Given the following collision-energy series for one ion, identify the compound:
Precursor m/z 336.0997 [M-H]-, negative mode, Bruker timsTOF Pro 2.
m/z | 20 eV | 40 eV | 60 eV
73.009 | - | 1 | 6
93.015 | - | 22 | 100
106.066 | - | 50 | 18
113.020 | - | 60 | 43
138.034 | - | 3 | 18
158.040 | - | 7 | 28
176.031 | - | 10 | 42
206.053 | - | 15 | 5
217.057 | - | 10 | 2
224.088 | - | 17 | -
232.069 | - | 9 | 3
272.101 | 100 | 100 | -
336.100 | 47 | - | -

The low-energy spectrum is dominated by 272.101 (C15H12F2N3-), the high-energy spectrum by 93.015 (C6H2F-).
FORMULA: C16H17F2N3OS
SMILES: CS(=O)C1(CNc2ccc(-c3c(F)cccc3F)nn2)CCC1
